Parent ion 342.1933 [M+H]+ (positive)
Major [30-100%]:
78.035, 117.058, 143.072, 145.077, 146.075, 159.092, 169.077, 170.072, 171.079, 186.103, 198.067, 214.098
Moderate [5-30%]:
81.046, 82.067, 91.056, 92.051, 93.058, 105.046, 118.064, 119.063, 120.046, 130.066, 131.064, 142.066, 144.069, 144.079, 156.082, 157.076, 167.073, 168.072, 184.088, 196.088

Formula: C18H23N5O2
Fragments: 214.098 C12H12N3O+; 198.067 C11H8N3O+; 196.088 C12H10N3+; 186.103 C11H12N3+; 184.088 C11H10N3+; 170.072 C10H8N3+; 169.077 C11H9N2+; 78.035 C5H4N+
Name: 2-{1-[5-(propan-2-yl)-1-(pyridin-2-yl)-1H-pyrazole-4-carbonyl]pyrrolidin-3-yl}acetamide
Smiles: CC(C)c1c(C(=O)N2CCC(CC(N)=O)C2)cnn1-c1ccccn1
Instrument: Bruker timsTOF Pro 2
Collision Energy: 60 eV
Ccs: 182.5
